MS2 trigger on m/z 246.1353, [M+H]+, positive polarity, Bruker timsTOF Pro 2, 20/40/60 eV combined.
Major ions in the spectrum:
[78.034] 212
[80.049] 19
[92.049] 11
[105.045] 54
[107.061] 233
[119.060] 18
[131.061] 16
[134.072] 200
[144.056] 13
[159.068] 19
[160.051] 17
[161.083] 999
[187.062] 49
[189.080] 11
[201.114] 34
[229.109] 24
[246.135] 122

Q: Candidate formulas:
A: C12H15N5O (+1.5 ppm), C10H20N3O2P (-5.3 ppm), C7H15F4N5 (+6.8 ppm), C11H19NO5 (+6.9 ppm); 8 CHNOPSFCl formulas within 10 ppm
Q: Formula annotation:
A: C12H15N5O
Q: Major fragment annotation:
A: 201.114 C11H13N4+; 187.062 C9H7N4O+; 161.083 C8H9N4+; 134.072 C7H8N3+; 78.034 C5H4N+
Q: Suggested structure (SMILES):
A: CCC(N)C(=O)Nc1cnn(-c2ccccn2)c1
